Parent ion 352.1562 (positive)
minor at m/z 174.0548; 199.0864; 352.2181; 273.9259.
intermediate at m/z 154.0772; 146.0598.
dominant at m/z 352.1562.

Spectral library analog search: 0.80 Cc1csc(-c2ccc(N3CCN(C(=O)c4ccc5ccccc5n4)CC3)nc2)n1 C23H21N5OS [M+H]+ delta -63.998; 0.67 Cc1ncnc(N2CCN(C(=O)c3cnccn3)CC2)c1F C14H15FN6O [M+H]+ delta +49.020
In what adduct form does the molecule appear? [M+H]+
Formula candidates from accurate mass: C19H18FN5O (-1.8 ppm), C14H18F5N5 (+2.0 ppm), C11H20ClF2N9 (-2.6 ppm), C13H23ClFN5O3 (+4.5 ppm); 27 CHNOPSFCl formulas within 5 ppm
What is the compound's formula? C19H18FN5O
Fragmentation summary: 154.0772 C7H9FN3+
2D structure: C1CN(C(=O)c2nccc3ccccc23)CCN1c1ncnc(C)c1F
MS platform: Orbitrap ID-X
Which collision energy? 20% (normalized)
